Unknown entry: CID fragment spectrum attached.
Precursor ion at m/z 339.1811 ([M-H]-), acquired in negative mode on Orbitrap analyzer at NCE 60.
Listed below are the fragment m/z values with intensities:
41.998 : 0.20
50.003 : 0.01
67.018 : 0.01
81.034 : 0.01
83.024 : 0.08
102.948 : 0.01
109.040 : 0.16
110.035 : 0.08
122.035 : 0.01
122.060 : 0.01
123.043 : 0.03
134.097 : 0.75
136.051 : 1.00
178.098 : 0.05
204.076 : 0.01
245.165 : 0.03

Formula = C19H24N4O2
Smiles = C(C)(C)c1cccc(NC(=O)C2CCCN(c3cn[nH]c(=O)c3)C2)c1
Name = 1-(6-OXO-1,6-DIHYDROPYRIDAZIN-4-YL)-N-[3-(PROPAN-2-YL)PHENYL]PIPERIDINE-3-CARBOXAMIDE
